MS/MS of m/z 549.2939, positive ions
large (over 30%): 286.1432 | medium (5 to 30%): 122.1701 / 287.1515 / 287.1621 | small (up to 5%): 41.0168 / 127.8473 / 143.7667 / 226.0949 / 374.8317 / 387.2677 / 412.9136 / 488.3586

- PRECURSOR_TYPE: [2M+Na]+
- Top-ranked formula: C15H21NO3
- Instrument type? Bruker timsTOF Pro 2
- CE: 60 eV
- Collision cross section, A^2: 284.1
